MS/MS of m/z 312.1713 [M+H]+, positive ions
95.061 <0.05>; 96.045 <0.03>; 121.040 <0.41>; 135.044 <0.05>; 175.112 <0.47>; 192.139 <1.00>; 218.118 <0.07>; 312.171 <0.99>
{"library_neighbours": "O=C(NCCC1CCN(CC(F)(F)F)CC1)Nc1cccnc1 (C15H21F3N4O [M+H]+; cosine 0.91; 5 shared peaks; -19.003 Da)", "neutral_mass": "311.1634", "candidate_formulas": "C10H23ClFN7O (+1.2 ppm), C18H21N3O2 (+2.1 ppm), C8H19F2N9O2 (+3.4 ppm), C15H25ClF3N (+4.1 ppm); 26 CHNOPSFCl formulas within 10 ppm", "formula": "C18H21N3O2", "fragments": "218.118 C13H16NO2+, 192.139 C12H18NO+, 175.112 C12H15O+, 121.040 C6H5N2O+, 96.045 C5H6NO+, 95.061 C5H7N2+", "smiles": "COc1cccc(C2CC(C)CN2C(=O)Nc2ccncc2)c1", "instrument": "Bruker timsTOF Pro 2", "collision_energy": "20 eV", "ccs": "178.1"}
